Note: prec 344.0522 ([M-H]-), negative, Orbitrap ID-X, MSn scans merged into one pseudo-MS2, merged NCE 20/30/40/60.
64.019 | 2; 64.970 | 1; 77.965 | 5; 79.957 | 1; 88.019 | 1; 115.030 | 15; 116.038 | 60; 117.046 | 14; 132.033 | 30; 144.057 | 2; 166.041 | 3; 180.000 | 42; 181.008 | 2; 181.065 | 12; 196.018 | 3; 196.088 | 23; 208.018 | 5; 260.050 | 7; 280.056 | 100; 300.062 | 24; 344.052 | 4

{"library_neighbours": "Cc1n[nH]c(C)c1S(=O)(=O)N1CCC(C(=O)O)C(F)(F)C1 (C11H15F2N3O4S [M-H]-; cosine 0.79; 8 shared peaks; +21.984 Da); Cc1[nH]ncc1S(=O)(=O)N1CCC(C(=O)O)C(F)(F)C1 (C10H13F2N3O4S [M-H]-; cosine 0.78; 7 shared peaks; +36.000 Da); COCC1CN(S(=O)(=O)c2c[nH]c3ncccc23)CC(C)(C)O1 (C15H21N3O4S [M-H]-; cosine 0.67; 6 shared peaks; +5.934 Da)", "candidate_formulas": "C13H13F2N3O4S (0.0 ppm), C13H19ClF3NS2 (-1.4 ppm), C16H9F6NO (+1.9 ppm); 51 CHNOPSFCl formulas within 5 ppm", "formula": "C13H13F2N3O4S", "smiles": "O=C(O)C1CN(S(=O)(=O)c2c[nH]c3ncccc23)CCC1(F)F"}
